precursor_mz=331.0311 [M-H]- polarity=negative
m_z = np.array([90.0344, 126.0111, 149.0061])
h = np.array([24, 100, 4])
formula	C16H13ClN2O2S
rdbe	11
smiles	O=C(NCc1cc(-c2ccco2)cs1)Nc1ccccc1Cl
instrument	Orbitrap ID-X
collision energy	60% (normalized)
